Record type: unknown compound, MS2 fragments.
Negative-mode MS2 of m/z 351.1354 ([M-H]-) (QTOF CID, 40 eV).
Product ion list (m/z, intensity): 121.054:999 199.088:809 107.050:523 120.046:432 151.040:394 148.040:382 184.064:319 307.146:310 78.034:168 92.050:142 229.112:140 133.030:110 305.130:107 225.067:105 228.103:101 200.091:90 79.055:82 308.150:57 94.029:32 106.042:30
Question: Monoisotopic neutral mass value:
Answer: 352.1423
Question: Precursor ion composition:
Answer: C20H19N2O4-
Question: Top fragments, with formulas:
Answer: 307.146 C19H19N2O2-; 199.088 C12H11N2O-; 184.064 C11H8N2O-; 151.040 C8H7O3-; 148.040 C8H6NO2-; 121.054 C7H7NO-; 120.046 C7H6NO-; 107.050 C7H7O-
Question: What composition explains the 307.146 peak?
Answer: C19H19N2O2-
Question: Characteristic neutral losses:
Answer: CO2 (carbon dioxide) to 307.146
Question: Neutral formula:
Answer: C20H20N2O4
Question: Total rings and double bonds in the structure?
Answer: 12
Question: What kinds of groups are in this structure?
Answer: carboxylic acid, amide, benzene ring, pyridine
Question: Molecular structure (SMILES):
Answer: O=C(O)C1CC=CCC1C(=O)Nc1ccc(Oc2cccnc2)c(C)c1
